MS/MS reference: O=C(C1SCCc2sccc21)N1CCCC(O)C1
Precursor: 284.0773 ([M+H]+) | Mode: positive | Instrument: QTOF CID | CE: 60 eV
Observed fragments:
msms = [(77.0383,4),(78.0471,2),(84.0815,3),(97.0115,5),(111.0271,33),(121.0114,92),(122.0192,100),(139.9758,16),(154.9991,59)]
